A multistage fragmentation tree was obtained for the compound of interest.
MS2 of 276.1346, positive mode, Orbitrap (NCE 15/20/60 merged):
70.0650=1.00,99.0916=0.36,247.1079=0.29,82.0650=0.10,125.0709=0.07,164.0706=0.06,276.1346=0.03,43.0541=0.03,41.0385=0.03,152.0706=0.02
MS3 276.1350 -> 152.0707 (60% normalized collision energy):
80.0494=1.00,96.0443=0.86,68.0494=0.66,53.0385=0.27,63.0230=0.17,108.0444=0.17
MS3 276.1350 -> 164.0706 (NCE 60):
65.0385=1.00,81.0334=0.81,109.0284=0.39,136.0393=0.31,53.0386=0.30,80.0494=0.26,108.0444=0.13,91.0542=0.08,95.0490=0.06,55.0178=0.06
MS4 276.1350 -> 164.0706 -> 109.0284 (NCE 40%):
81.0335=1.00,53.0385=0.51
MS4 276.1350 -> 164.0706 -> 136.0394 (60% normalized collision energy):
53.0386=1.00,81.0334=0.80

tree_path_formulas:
C14H18N3O3+ -(C6H8N2O)-> C8H10NO2+
C14H18N3O3+ -(C5H8N2O)-> C9H10NO2+ -(C3H5N)-> C6H5O2+
C14H18N3O3+ -(C5H8N2O)-> C9H10NO2+ -(C2H4)-> C7H6NO2+
Adduct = [M+H]+
Formula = C14H17N3O3
Smiles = O=C(Nc1cccc2c1OCCO2)NC1C2CNCC21
